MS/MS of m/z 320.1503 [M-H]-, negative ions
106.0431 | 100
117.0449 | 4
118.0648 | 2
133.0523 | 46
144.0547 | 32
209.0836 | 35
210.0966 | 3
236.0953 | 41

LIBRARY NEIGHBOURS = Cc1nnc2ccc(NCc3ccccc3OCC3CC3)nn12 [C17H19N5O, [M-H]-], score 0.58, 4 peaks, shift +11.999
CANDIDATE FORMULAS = C18H27NS2 (-2.9 ppm), C18H19N5O (-4.3 ppm), C8H22F3N7OS (+5.3 ppm); 26 CHNOPSFCl formulas within 10 ppm
FORMULA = C18H19N5O
FRAGMENTS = 144.0547 C8H6N3-; 133.0523 C6H5N4-; 117.0449 C7H5N2-
SMILES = Cc1cc(C#N)nc(NC(C)c2ccc(NC(=O)C3CC3)cc2)n1
NAME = N-(4-{1-[(4-cyano-6-methylpyrimidin-2-yl)amino]ethyl}phenyl)cyclopropanecarboxamide
INSTRUMENT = Bruker timsTOF Pro 2
COLLISION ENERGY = 60 eV
CCS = 187.9
